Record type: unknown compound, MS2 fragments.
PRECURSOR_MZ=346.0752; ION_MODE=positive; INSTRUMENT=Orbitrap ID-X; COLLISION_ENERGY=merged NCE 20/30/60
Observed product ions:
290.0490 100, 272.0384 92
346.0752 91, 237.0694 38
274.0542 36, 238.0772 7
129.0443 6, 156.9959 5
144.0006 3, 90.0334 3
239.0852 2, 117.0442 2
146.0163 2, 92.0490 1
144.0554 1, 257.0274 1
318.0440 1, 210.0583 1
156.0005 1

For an [M+H]+ ion, the uncharged species has mass 346.0752 - 1.0073 = 345.0679 Da.
Mass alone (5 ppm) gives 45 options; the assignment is C17H13ClFN3O2, error -0.3 ppm, RDBE 12.
Here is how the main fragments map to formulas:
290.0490 C14H10ClFN3O+, loss of C3H4O
274.0542 C14H10ClFN3+, loss of C3H4O2
272.0384 C14H8ClFN3+, loss of C3H6O2
238.0772 C14H9FN3+, loss of C3H5ClO2
144.0006 C6H4ClFN+, loss of C11H10N2O2
129.0443 C8H5N2+, loss of C9H9ClFNO2
Product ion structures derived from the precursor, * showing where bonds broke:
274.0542 *c1nc(Nc2ccc(F)c(Cl)c2)c2ccccc2n1
272.0384 *c1nc(Nc2ccc(F)c(Cl)c2)c2ccccc2n1
238.0772 *c1nc(Nc2ccc(F)c(*)c2)c2ccccc2n1
144.0006 *Nc1ccc(F)c(Cl)c1
The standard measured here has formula C17H13ClFN3O2 and structure CCOC(=O)c1nc(Nc2ccc(F)c(Cl)c2)c2ccccc2n1.
